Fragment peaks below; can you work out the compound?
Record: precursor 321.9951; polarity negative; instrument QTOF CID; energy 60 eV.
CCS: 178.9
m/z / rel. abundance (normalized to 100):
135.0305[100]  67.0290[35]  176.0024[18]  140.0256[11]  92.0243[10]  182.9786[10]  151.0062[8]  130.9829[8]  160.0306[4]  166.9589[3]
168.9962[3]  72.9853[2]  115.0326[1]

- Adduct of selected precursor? [M-H]-
- State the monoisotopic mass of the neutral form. 323.0044
- Ion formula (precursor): C12H6ClFN5OS-
- Which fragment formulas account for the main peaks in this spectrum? 92.0243 C4H2N3-, 67.0290 C3H3N2-
- Looking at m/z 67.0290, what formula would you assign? C3H3N2-
- Identify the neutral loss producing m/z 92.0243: C8H4ClFN2OS
- Composition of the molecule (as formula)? C12H7ClFN5OS
- double_bond_equivalents: 11
- functional_groups: amide; benzene ring; pyrazole; aryl fluoride; aryl chloride
- Which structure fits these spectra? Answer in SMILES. O=C(Nc1nnc(-c2c(F)cccc2Cl)s1)c1cc[nH]n1
